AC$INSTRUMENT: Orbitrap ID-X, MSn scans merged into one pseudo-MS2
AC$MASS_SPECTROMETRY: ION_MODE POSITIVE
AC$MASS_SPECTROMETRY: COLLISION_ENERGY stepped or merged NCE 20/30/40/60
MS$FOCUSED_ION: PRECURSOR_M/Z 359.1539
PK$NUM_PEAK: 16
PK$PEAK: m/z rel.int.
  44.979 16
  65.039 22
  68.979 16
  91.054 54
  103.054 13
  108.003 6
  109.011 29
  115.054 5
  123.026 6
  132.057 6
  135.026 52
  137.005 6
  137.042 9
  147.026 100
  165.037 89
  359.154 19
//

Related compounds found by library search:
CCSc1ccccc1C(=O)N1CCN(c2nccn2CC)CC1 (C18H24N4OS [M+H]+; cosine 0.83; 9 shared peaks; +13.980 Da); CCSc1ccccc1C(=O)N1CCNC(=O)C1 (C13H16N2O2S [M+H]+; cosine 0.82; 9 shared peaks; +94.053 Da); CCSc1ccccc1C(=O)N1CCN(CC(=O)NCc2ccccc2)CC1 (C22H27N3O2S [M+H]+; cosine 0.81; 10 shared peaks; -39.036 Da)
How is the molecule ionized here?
[M+H]+
Determine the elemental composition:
C18H22N4O2S
What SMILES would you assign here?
CCSc1ccccc1C(=O)N1CCC(n2cc(NC(C)=O)cn2)C1
